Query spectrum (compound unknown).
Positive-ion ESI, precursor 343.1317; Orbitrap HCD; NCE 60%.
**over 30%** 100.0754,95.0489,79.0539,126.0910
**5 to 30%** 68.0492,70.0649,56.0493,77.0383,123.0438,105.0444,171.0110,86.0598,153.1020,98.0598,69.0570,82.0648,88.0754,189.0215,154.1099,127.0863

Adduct [M+H]+ -> M = 343.1317 - 1.0073 = 342.1244 Da
Considering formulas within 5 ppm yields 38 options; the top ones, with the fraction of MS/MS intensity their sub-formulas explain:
C16H15FN6O2 +1.1 ppm, 100%
C9H23N6O4PS +1.5 ppm, 97%
C15H22N2O5S -1.5 ppm, 100%
C13H16F2N6O3 -2.3 ppm, 100%
C14H20FN4O3P -3.7 ppm, 97%
Coverage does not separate C15H22N2O5S from C16H15FN6O2; the formula is C15H22N2O5S (-1.5 ppm, RDBE 6).
Observed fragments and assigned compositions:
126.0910 C7H12NO+, loss of C8H11NO4S
100.0754 C5H10NO+, loss of C10H13NO4S; methylene-morpholinium
95.0489 C6H7O+, loss of C9H16N2O4S
79.0539 C6H7+, loss of C9H16N2O5S
70.0649 C4H8N+, loss of C11H15NO5S; pyrrolinium (proline/pyrrolidine immonium)
68.0492 C4H6N+, loss of C11H17NO5S
56.0493 C3H6N+, loss of C12H17NO5S
Cleavage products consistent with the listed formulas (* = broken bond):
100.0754 *C(*)N1CCOCC1
95.0489 *Oc1ccccc1*
79.0539 *c1ccccc1*
Thus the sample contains rac-(3R,4R)-1-(2-methoxybenzenesulfonyl)-4-(morpholin-4-yl)pyrrolidin-3-ol (C15H22N2O5S), drawn as COc1ccccc1S(=O)(=O)N1CC(O)C(N2CCOCC2)C1.
